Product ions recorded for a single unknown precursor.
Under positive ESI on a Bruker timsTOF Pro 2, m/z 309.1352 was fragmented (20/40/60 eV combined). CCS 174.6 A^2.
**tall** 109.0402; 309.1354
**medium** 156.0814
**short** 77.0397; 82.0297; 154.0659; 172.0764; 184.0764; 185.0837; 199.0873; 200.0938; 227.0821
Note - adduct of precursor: [M+H]+. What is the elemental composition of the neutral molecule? C17H16N4O2. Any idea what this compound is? 1-methyl-N-[(2-phenoxypyridin-4-yl)methyl]-1H-pyrazole-4-carboxamide. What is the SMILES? Cn1cc(C(=O)NCc2ccnc(Oc3ccccc3)c2)cn1.
